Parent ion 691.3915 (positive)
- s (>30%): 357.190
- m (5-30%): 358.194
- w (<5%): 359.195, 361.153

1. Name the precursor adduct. [2M+Na]+
2. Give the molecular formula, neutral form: C17H26N4O3
3. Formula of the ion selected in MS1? C34H52N8NaO6+
4. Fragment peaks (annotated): 357.190 C17H26N4NaO3+
5. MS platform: Bruker timsTOF Pro 2
6. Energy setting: 20 eV
7. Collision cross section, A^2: 263.1
